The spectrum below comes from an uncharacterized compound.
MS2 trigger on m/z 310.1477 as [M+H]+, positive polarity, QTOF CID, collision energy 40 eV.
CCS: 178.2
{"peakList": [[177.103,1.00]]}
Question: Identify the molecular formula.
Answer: C14H17F2N5O
Question: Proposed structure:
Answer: O=C(Nc1cnn(C(F)F)c1)c1cc(C2CCCCC2)n[nH]1
